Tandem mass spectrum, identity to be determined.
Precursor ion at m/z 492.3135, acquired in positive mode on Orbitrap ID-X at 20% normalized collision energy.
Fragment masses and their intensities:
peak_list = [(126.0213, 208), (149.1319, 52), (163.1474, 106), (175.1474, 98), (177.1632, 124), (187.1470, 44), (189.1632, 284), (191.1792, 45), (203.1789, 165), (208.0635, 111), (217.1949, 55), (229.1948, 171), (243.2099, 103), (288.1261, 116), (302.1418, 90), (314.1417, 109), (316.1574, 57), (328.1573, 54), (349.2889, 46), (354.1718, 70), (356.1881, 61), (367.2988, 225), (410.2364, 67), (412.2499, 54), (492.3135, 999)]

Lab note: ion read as [M+H-2H2O]+, so M = 492.3135 + 35.0139 = 527.3274 Da.
56 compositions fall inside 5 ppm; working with C28H49NO6S (-1.3 ppm; RDBE 5).
Working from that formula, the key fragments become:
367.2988 C26H39O+, loss of C2H7NO3S
314.1417 C15H24NO4S+, loss of C13H22
288.1261 C13H22NO4S+, loss of C15H24
229.1948 C17H25+, loss of C11H21NO4S
208.0635 C7H14NO4S+, loss of C21H32
203.1789 C15H23+, loss of C13H23NO4S
189.1632 C14H21+, loss of C14H25NO4S
177.1632 C13H21+, loss of C15H25NO4S
126.0213 C2H8NO3S+, loss of C26H38O
Product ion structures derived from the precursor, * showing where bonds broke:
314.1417 *CCC1(C)C(*)CCC1C(C)CCC(=O)NCCS(=O)(=O)O
288.1261 *C1CCC(C(C)CCC(=O)NCCS(=O)(=O)O)C1(*)C
208.0635 *C(C)CCC(=O)NCCS(=O)(=O)O
126.0213 *NCCS(=O)(=O)O
It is Tauro-Obeticholic acid, C28H49NO6S; SMILES string CCC1C(O)C2C3CCC(C(C)CCC(=O)NCCS(=O)(=O)O)C3(C)CCC2C2(C)CCC(O)CC12.
